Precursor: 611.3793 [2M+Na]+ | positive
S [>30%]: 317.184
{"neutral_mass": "294.1943", "formula": "C16H26N2O3", "instrument": "Bruker timsTOF Pro 2", "collision_energy": "40 eV", "ccs": "242.8"}
